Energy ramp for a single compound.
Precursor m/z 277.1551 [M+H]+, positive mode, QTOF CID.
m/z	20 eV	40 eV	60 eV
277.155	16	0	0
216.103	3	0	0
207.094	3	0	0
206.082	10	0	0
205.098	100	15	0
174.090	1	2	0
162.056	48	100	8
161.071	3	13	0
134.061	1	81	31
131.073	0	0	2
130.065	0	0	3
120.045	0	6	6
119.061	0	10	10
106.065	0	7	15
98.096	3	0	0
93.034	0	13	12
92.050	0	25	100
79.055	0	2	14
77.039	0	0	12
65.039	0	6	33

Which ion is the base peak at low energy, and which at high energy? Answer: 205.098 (C11H13N2O2+) and 92.050 (C6H6N+), respectively.
{"fragments": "206.082 C11H12NO3+, 205.098 C11H13N2O2+, 162.056 C9H8NO2+, 161.071 C9H9N2O+, 134.061 C8H8NO+, 119.061 C7H7N2+, 106.065 C7H8N+, 93.034 C6H5O+", "formula": "C15H20N2O3", "smiles": "CC(=O)Nc1cccc(C(=O)N2CCOCC2(C)C)c1"}
